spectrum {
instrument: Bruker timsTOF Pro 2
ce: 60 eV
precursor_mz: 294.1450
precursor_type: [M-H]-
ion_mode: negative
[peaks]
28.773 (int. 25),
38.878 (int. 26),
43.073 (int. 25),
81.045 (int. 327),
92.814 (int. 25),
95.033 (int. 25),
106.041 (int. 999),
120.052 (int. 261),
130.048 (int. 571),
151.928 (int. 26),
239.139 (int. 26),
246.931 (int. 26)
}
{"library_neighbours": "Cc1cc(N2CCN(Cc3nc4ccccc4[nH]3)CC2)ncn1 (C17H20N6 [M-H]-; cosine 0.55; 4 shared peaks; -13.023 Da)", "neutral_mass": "295.1532", "formula": "C14H21N3O4", "fragments": "130.048 C5H8NO3-; 106.041 C5H4N3-; 81.045 C4H5N2-", "smiles": "Cc1c(C(=O)N2CCOC(C(=O)O)C2)cnn1C(C)(C)C"}
